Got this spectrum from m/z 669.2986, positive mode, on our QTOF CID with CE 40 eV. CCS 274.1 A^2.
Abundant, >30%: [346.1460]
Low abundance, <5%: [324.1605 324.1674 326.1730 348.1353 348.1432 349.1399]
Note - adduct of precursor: [2M+Na]+. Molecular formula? C17H25NO3S. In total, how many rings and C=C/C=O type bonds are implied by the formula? 6.
